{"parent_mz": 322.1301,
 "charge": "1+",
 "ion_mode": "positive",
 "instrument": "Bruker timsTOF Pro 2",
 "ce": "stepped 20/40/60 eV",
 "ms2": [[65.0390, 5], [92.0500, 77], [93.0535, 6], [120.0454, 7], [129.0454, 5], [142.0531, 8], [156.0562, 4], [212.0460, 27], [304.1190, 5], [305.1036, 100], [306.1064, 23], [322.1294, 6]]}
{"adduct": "[M+H]+", "neutral_mass": "321.1226", "formula": "C17H15N5O2", "precursor_ion": "C17H16N5O2+", "fragments": "305.1036 C17H13N4O2+, 304.1190 C17H14N5O+, 212.0460 C11H6N3O2+, 156.0562 C9H6N3+, 142.0531 C9H6N2+, 120.0454 C7H6NO+, 92.0500 C6H6N+", "smiles": "Cc1cccc(C(=O)Nc2ccc(-n3ccc(C(N)=O)n3)cc2)n1", "name": "N-[4-(3-carbamoyl-1H-pyrazol-1-yl)phenyl]-6-methylpyridine-2-carboxamide"}
